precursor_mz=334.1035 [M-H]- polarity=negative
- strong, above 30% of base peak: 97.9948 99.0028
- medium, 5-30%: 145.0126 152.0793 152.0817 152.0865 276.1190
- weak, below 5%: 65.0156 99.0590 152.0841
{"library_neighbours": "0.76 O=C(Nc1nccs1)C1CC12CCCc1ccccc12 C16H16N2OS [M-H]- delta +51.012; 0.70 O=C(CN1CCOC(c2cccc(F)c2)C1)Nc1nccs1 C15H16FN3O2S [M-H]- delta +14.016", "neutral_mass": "335.1104", "formula": "C16H18FN3O2S", "fragments": "99.0028 C3H3N2S-; 97.9948 C3H2N2S-", "groups": "amide; tertiary amine; benzene ring; morpholine; thiazole; aryl fluoride", "smiles": "CC(C(=O)Nc1nccs1)N1CCOC(c2ccc(F)cc2)C1", "instrument": "Bruker timsTOF Pro 2", "collision_energy": "60 eV", "ccs": "179.2"}
